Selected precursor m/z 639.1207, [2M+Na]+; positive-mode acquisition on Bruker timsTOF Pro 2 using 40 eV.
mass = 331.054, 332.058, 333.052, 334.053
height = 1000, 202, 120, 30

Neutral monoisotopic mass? 308.0653
Molecular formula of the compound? C14H16N2O2S2
Formula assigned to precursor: C28H32N4NaO4S4+
